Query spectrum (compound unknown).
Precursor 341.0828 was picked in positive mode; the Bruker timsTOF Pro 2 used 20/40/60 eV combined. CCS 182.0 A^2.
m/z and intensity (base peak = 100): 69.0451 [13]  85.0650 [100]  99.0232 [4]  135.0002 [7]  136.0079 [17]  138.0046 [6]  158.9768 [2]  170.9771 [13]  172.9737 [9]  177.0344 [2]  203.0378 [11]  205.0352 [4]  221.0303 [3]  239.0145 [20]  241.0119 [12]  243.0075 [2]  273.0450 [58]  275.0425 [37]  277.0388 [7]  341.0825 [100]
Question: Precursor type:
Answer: [M+H]+
Question: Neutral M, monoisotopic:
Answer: 340.0745
Question: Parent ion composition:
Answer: C16H19Cl2N2O2+
Question: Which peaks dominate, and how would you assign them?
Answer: 273.0450 C13H15Cl2O2+; 239.0145 C11H9Cl2N2+; 170.9771 C8H5Cl2+; 136.0079 C8H5Cl+; 85.0650 C5H9O+
Question: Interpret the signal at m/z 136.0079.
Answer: C8H5Cl+
Question: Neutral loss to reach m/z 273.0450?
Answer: C3H4N2
Question: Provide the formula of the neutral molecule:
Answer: C16H18Cl2N2O2
Question: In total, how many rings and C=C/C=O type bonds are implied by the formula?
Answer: 8
Question: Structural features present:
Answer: ester, benzene ring, imidazole, aryl chloride
Question: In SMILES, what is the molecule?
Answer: CC(C)CC(=O)OC(Cn1ccnc1)c1ccc(Cl)cc1Cl
